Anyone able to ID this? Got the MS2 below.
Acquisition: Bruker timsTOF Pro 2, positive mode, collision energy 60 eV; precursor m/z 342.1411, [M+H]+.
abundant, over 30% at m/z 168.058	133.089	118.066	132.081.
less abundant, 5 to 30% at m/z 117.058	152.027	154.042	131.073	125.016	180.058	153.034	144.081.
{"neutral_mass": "341.1329", "formula": "C16H24ClN3OS", "groups": "amide; primary amine; aniline nitrogen; thioether; benzene ring; piperazine; aryl chloride", "smiles": "CSCCC(N)C(=O)N1CCN(c2cc(Cl)ccc2C)CC1"}
